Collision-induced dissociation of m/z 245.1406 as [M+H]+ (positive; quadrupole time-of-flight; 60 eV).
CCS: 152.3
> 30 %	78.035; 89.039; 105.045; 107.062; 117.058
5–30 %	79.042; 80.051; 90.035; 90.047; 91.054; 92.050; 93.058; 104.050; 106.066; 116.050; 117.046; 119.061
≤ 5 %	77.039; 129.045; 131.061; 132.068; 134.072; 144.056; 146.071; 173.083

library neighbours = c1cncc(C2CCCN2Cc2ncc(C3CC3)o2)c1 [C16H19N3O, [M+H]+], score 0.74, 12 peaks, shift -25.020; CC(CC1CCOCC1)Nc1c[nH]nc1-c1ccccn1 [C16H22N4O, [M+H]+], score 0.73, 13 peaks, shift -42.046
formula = C13H16N4O
fragments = 107.062 C6H7N2+, 105.045 C6H5N2+, 78.035 C5H4N+
groups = pyridine, pyrazole
smiles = c1ccc(-c2n[nH]cc2NC2CCOCC2)nc1
